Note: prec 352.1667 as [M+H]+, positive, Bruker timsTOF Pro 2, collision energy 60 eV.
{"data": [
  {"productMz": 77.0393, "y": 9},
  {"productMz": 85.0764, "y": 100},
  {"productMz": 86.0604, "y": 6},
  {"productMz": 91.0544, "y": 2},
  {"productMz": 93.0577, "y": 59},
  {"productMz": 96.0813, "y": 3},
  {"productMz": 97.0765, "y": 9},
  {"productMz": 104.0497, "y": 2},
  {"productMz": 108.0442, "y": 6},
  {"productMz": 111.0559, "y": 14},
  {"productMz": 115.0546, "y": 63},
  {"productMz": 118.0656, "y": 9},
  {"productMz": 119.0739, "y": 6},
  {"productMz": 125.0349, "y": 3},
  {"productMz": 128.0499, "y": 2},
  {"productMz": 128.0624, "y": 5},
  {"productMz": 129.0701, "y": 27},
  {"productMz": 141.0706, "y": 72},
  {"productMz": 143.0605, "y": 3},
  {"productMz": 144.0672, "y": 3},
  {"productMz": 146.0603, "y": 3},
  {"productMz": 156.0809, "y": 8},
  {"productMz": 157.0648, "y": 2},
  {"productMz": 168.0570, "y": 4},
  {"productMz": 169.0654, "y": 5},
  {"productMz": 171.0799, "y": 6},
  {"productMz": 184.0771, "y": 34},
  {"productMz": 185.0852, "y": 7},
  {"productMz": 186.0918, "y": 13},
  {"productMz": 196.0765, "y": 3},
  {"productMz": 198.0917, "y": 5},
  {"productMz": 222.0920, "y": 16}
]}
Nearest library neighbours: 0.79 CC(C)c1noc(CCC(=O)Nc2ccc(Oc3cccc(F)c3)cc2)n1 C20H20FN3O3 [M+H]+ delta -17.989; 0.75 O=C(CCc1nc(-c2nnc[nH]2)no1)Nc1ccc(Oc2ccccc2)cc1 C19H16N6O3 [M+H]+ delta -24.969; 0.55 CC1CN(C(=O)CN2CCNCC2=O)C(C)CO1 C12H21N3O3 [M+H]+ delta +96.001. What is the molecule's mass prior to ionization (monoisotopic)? 351.1583. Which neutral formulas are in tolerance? C20H21N3O3 (+3.2 ppm), C18H18FN7 (-3.8 ppm), C10H19F2N9O3 (+4.4 ppm), C14H22N7O2P (+6.2 ppm); 51 CHNOPSFCl formulas within 10 ppm. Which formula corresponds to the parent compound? C20H21N3O3. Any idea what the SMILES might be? CCCc1noc(CCC(=O)Nc2ccc(Oc3ccccc3)cc2)n1.
